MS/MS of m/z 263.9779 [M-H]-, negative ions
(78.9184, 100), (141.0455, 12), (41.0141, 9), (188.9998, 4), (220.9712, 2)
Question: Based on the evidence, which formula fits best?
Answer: C10H8BrN3O
Question: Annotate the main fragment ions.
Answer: 141.0455 C9H5N2-; 78.9184 Br-
Question: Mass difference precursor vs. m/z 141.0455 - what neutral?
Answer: CH2BrNO
Question: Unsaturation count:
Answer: 8
Question: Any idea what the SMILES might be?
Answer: c1(=O)nc(N)[nH]c(-c2ccccc2)c1Br
Question: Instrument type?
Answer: Orbitrap ID-X
Question: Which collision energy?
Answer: NCE 45
